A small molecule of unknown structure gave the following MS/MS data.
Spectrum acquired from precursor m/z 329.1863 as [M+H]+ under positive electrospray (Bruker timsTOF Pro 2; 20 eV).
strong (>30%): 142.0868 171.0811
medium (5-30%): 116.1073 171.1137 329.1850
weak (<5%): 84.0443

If [M+H]+ is correct, the neutral compound is 329.1863 - 1.0073 = 328.1790 Da.
Of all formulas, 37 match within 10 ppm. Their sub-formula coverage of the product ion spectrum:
C10H26FN6O3P +0.7 ppm, 100%
C19H24N2O3 +1.0 ppm, 100%
C9H22F2N8O3 +2.2 ppm, 100%
Rather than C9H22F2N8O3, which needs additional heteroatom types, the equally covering C19H24N2O3 is selected (+1.0 ppm, RDBE 9).
Product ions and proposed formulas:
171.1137 C8H15N2O2+, loss of C11H10O
171.0811 C12H11O+, loss of C7H14N2O2
142.0868 C7H12NO2+, loss of C12H13NO
116.1073 C6H14NO+, loss of C13H11NO2
Observed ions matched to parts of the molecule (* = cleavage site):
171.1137 *CNC(=O)N1CC(C)OC(C)C1
171.0811 *Cc1ccc2cc(OC)ccc2c1
142.0868 *C(=O)N1CC(C)OC(C)C1
116.1073 *N1CC(C)OC(C)C1
The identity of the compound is COc1ccc2cc(CNC(=O)N3CC(C)OC(C)C3)ccc2c1, formula C19H24N2O3.
